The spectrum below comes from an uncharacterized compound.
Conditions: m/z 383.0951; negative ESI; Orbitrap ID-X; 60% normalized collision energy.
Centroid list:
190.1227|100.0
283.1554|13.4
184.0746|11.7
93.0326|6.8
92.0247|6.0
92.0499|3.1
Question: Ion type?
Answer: [M+Cl]-
Question: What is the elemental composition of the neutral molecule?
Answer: C16H20N4O3S
Question: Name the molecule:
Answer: 2,2-dimethyl-N-[4-(pyrimidin-2-ylsulfamoyl)phenyl]butanamide
Question: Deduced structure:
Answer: CCC(C)(C)C(=O)Nc1ccc(S(=O)(=O)Nc2ncccn2)cc1
